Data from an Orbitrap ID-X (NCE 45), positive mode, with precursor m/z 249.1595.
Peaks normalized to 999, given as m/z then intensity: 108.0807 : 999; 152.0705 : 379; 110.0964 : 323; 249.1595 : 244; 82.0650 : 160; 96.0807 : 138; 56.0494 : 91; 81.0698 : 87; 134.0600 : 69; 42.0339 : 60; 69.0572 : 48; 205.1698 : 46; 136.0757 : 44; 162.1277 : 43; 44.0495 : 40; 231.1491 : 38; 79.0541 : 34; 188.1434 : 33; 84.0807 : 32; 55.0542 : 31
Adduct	[M+H]+
Formula	C14H20N2O2
Smiles	Cc1cc(C(=O)O)c(C)n1C1CN2CCC1CC2
